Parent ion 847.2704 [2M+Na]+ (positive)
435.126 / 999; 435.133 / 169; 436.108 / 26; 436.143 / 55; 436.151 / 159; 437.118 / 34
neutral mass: 412.1392
formula: C21H24N4OS2
instrument: Bruker timsTOF Pro 2
collision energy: 60 eV
ccs: 268.4
